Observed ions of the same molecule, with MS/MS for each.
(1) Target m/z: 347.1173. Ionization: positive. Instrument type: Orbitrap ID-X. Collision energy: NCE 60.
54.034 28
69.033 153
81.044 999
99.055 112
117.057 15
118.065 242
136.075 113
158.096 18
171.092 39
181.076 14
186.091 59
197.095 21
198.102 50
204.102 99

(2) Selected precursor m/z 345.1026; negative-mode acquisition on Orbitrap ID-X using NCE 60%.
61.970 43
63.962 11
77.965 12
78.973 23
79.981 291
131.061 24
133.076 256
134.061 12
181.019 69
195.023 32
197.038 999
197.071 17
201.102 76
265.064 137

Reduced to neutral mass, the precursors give 346.1100 from 347.1173 as [M+H]+; 346.1099 from 345.1026 as [M-H]-.
Q: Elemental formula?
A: C16H18N4O3S
Q: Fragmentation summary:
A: from the [M+H]+ precursor, 186.091 C12H12NO+, 118.065 C8H8N+, 81.044 C4H5N2+, 69.033 C4H5O+
Q: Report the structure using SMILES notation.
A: C1CC1C(=O)N1CCc2ccc(S(=O)(=O)NCc3ccn[nH]3)cc21
